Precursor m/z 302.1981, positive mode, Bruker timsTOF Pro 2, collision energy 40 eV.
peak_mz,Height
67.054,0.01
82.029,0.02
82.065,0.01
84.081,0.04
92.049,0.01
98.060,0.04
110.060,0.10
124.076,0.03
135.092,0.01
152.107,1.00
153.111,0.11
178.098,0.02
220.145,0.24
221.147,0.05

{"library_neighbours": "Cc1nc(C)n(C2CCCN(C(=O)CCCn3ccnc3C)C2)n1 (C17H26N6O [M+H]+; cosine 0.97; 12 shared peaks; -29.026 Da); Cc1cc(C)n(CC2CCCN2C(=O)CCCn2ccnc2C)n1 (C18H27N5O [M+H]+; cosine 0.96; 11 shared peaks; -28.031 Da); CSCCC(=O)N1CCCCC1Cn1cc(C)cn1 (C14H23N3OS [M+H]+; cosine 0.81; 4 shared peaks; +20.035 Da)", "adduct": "[M+H]+", "candidate_formulas": "C16H23N5O (+1.9 ppm), C13H24FN5O2 (-1.9 ppm), C16H31NS2 (+3.4 ppm), C11H23F4N5 (+6.2 ppm); 10 CHNOPSFCl formulas within 10 ppm", "formula": "C16H23N5O", "fragments": "220.145 C12H18N3O+, 152.107 C9H14NO+, 124.076 C7H10NO+, 110.060 C6H8NO+, 98.060 C5H8NO+, 84.081 C5H10N+", "groups": "amide; piperidine; imidazole; pyrazole", "smiles": "Cc1nccn1CCCC(=O)N1CCCC(n2cccn2)C1"}
